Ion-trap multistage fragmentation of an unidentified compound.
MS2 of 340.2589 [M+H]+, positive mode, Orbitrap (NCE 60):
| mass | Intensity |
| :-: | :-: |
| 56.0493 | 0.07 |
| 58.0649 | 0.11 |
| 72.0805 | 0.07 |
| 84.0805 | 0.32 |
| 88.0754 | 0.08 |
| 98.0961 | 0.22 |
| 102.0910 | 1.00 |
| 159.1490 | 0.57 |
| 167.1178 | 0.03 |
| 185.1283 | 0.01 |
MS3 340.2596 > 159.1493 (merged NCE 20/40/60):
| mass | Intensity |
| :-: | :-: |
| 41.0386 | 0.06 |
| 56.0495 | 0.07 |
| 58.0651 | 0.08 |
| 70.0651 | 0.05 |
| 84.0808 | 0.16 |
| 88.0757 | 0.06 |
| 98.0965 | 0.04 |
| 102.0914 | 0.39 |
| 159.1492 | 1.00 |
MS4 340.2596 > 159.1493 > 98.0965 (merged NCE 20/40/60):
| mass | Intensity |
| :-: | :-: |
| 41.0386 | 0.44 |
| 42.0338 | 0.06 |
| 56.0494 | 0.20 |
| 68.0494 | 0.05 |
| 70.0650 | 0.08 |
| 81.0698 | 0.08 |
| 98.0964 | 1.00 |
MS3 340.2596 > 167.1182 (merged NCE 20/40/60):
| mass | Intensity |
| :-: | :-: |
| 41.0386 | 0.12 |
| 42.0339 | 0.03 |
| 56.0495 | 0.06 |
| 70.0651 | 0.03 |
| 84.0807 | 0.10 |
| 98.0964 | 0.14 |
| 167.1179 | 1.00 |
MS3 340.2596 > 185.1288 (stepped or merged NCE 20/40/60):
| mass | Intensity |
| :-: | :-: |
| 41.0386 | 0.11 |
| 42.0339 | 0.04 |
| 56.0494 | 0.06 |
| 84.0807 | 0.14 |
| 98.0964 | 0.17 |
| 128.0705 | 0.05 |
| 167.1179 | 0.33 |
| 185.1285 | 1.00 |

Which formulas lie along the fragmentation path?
C18H34N3O3+ -(C10H15NO2)-> C8H19N2O+ -(C2H7NO)-> C6H12N+
C18H34N3O3+ -(C9H19NO2)-> C9H15N2O+
C18H34N3O3+ -(C9H17NO)-> C9H17N2O2+
- Composition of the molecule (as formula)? C18H33N3O3
- Proposed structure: CC1CN(C(=O)NCC2CCOC3(CCC3)C2)CC(C)N1CCO
